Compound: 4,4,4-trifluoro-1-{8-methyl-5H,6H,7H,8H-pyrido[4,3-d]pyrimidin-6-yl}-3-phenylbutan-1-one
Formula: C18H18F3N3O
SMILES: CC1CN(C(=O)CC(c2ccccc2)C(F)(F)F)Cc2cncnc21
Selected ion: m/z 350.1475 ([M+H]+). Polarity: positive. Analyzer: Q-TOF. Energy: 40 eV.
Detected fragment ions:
121.076: 999 C7H9N2+ | 150.103: 695 C8H12N3+ | 123.092: 270 C7H11N2+ | 133.077: 239 C8H9N2+ | 96.081: 232 C6H10N+ | 109.045: 196 | 173.056: 134 C9H8F3+ | 350.151: 50 C18H19F3N3O+ | 151.087: 41 | 134.069: 29
